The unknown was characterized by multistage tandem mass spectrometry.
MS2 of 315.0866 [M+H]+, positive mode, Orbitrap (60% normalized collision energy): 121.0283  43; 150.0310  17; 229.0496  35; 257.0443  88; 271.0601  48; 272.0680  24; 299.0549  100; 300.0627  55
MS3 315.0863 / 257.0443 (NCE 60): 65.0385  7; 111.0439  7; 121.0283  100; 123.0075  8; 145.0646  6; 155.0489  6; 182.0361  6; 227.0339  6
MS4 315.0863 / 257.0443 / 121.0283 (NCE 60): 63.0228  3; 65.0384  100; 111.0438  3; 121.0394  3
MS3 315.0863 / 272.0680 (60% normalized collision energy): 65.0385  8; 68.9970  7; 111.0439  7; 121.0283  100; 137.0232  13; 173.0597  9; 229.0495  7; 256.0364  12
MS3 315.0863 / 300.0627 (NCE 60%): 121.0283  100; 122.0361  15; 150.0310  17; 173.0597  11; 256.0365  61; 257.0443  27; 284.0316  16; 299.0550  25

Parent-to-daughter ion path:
C17H15O6+, minus C3H6O gives C14H9O5+
C17H15O6+, minus C2H3O gives C15H12O5+
C17H15O6+, minus CH3 gives C16H12O6+
FORMULA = C17H14O6
CLASS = Flavonoids
SMILES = COc1cc(O)c2c(=O)c(OC)c(-c3ccc(O)cc3)oc2c1
NAME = Kumatakenin
